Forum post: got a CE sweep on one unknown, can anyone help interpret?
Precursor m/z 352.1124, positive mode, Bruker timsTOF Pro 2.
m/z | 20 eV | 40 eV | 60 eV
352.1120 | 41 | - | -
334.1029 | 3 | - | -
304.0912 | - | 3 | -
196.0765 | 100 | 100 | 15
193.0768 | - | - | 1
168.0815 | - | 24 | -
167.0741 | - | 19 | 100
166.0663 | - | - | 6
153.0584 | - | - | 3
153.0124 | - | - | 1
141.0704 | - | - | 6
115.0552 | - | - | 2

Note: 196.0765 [C13H10NO+] is the top peak at low CE, replaced by 167.0741 [C12H9N+] once the energy is high.
- Precursor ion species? [M+H]+
- Annotate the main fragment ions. 196.0765 C13H10NO+; 168.0815 C12H10N+; 167.0741 C12H9N+
- Formula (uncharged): C19H17N3O2S
- Proper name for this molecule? 2-methyl-N-{4H,6H,7H-pyrano[4,3-d][1,3]thiazol-2-yl}-3-(pyridin-2-yl)benzamide
- Tentative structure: Cc1c(C(=O)Nc2nc3c(s2)COCC3)cccc1-c1ccccn1
